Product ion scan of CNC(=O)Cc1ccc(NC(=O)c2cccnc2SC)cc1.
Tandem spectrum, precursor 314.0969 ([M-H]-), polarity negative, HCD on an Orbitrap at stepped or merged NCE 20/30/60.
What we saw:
>30%: 132.045 [C8H6NO-]	314.096 [C16H16N3O2S-] | 5-30%: 123.014 [C6H5NS-]	124.022 [C6H6NS-]	150.001 [C7H4NOS-]	163.087 [C9H11N2O-]	189.066 [C10H9N2O2-] | <5%: 122.060 [C7H8NO-]
